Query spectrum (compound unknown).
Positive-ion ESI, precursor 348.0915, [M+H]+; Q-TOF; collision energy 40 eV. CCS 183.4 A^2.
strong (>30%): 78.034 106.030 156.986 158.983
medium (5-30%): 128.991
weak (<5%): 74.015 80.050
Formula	C17H15ClFN3O2
Smiles	O=C(c1cccnc1)N1CCN(C(=O)c2ccc(Cl)c(F)c2)CC1
